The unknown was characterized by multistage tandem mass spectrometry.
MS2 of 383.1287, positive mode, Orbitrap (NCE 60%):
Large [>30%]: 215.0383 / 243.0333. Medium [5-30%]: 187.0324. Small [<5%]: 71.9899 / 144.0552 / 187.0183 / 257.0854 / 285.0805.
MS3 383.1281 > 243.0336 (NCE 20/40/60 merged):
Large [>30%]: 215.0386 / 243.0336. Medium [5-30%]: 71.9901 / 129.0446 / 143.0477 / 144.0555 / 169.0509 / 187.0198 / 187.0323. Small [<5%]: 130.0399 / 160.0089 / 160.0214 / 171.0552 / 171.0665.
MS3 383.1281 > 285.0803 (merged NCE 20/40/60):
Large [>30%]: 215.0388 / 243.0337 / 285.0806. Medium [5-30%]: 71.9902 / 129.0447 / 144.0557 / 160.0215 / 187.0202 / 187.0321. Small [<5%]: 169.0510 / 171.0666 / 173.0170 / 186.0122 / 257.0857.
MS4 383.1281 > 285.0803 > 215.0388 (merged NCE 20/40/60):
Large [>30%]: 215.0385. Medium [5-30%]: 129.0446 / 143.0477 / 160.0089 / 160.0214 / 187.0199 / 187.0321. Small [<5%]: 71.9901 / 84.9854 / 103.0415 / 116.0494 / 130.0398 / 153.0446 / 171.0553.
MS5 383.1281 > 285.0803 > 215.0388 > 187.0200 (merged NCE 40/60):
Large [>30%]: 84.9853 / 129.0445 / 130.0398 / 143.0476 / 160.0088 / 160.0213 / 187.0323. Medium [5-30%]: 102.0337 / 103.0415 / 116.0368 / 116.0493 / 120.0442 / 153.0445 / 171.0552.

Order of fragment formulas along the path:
C18H19N6O2S+ -(C7H12N2O)-> C11H7N4OS+
C18H19N6O2S+ -(C4H6N2O)-> C14H13N4OS+ -(C4H6O)-> C10H7N4S+ -(CH2N)-> C9H5N3S+
Which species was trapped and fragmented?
[M+H]+
Predicted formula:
C18H18N6O2S
Canonical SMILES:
Cc1cc(NC(=O)CSc2nnc3c4ccccc4n(C(C)C)c3n2)no1
